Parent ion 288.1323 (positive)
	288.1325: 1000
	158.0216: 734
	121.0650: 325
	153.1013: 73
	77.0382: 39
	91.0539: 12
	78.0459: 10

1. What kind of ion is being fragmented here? [M+Na]+
2. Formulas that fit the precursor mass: C13H19N3O3 (+1.7 ppm), C11H24NO4P (-4.6 ppm), C11H16FN7 (-7.7 ppm), C13H22ClF2N (+8.3 ppm), C13H19F4N (-8.6 ppm); 10 CHNOPSFCl formulas within 10 ppm
3. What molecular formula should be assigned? C13H19N3O3
4. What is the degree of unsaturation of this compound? 6
5. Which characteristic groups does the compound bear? amide, pyridine
6. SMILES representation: CCCCN(CC(N)=O)C(=O)c1ccc(C)[nH]c1=O
7. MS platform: Bruker timsTOF Pro 2
8. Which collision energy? stepped 20/40/60 eV
9. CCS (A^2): 163.8
